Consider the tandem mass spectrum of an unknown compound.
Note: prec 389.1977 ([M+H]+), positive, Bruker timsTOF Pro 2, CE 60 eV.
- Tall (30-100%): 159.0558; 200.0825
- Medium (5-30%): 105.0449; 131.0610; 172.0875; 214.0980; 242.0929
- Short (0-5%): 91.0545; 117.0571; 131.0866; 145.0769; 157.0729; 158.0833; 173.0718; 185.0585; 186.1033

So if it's [M+H]+, the molecule itself is 389.1977 - 1.0073 = 388.1904 Da.
Formula: C23H24N4O2, +1.3 ppm, RDBE 14 (one of 88 candidates at 10 ppm).
The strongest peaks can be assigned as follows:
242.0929 C13H12N3O2+, loss of C10H13N
214.0980 C12H12N3O+, loss of C11H13NO
200.0825 C11H10N3O+, loss of C12H15NO
172.0875 C10H10N3+, loss of C13H15NO2
105.0449 C6H5N2+, loss of C17H20N2O2
91.0545 C7H7+, loss of C16H18N4O2; benzyl/tropylium
Structural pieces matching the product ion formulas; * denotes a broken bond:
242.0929 *C(=O)CCc1c(C)nc(-c2ccncc2)[nH]c1=O
214.0980 *CCc1c(C)nc(-c2ccncc2)[nH]c1=O
200.0825 *Cc1c(C)nc(-c2ccncc2)[nH]c1=O
91.0545 *Cc1ccccc1*
In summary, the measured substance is c1(-c2ccncc2)nc(C)c(CCC(=O)NC2Cc3ccccc3C2C)c(=O)[nH]1, of composition C23H24N4O2.
